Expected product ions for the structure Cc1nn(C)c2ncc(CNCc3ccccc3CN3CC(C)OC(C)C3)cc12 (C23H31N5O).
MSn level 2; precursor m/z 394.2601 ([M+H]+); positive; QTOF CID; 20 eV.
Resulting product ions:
m/z 160.0873; h 76 | m/z 218.1548; h 53 | m/z 279.1613; h 6 | m/z 394.2615; h 100
